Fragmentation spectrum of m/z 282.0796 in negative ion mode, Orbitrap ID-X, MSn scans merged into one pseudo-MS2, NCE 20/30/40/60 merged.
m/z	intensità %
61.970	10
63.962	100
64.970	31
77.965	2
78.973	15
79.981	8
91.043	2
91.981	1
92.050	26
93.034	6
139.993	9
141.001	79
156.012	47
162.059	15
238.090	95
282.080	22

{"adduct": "[M-H]-", "formula": "C13H17NO4S", "smiles": "CC1CCN(S(=O)(=O)c2ccc(C(=O)O)cc2)CC1"}
